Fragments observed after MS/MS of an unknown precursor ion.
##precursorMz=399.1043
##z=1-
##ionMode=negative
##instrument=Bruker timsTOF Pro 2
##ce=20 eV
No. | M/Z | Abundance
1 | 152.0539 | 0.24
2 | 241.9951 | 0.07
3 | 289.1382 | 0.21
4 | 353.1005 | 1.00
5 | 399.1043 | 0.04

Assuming [M+HCOO]-, subtracting the adduct gives 399.1043 - 44.9982 = 354.1061 Da for the neutral.
Accurate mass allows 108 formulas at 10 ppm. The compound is C16H22N2O3S2 (-3.1 ppm, 7 rings plus double bonds).
Peak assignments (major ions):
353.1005 C16H21N2O3S2-, loss of formic acid from the adduct (CH2O2)
289.1382 C16H21N2OS-, loss of CH2O4S
241.9951 C9H8NO3S2-, loss of C8H15NO2
152.0539 C8H10NS-, loss of C9H13NO5S
Fragment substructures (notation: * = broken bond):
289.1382 *c1sccc1C(CC(*)C)NC(=O)NCC1=CCCCC1
241.9951 *C(=O)NC1CC(C)S(=O)(=O)c2sccc21
The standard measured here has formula C16H22N2O3S2 and structure O=S1(=O)c2sccc2C(NC(=O)NCC2=CCCCC2)CC1C.
